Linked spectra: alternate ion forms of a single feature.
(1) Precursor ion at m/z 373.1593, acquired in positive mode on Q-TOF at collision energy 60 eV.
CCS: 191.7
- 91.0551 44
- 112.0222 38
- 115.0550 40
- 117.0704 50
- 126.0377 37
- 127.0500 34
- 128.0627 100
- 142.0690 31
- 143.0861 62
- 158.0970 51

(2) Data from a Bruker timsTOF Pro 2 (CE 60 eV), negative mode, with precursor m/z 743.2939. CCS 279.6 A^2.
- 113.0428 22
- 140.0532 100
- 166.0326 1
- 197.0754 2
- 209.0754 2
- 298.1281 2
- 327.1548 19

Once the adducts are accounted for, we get 372.1520 from 373.1593 as [M+H]+, 372.1506 from 743.2939 as [2M-H]-.
FORMULA	C20H24N2O3S
FRAGMENTS	from the [M+H]+ precursor, 158.0970 C11H12N+, 143.0861 C11H11+, 128.0627 C10H8+, 117.0704 C9H9+, 91.0551 C7H7+
SMILES	CC(C)(C)c1ncsc1C(=O)N1CCC(C(=O)O)(c2ccccc2)CC1
